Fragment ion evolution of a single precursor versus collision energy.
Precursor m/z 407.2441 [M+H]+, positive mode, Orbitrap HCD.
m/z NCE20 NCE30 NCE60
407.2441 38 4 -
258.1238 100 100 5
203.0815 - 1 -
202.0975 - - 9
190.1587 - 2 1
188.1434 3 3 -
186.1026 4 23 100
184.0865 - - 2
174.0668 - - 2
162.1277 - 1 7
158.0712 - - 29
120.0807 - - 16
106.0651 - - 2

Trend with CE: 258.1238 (C14H16N3O2+) dominant early, 186.1026 (C11H12N3+) dominant late.
fragments	258.1238 C14H16N3O2+, 186.1026 C11H12N3+, 158.0712 C9H8N3+, 120.0807 C8H10N+
formula	C24H30N4O2
smiles	CCCCN(CCCNc1nc(C(=O)OCC)nc2ccccc12)c1ccccc1
